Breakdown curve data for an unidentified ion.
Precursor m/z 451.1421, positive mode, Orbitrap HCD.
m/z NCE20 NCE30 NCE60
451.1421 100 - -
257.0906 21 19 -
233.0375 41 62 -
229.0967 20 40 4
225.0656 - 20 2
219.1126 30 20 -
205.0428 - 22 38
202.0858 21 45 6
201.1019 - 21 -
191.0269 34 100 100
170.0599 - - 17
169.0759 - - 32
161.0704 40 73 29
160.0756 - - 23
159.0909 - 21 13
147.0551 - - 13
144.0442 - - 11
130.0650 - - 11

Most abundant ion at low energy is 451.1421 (C23H23N4O4S+); at high energy it is 191.0269 (C9H7N2OS+).
1. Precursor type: [M+H]+
2. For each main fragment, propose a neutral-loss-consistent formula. 257.0906 C14H13N2O3+, 233.0375 C11H9N2O2S+, 225.0656 C13H9N2O2+, 219.1126 C12H15N2O2+, 205.0428 C10H9N2OS+, 201.1019 C12H13N2O+, 191.0269 C9H7N2OS+, 170.0599 C11H8NO+
3. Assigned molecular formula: C23H22N4O4S
4. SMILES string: COC(=O)C(Cc1c[nH]c2ccccc12)NC(=O)CSCc1nc(=O)c2ccccc2[nH]1
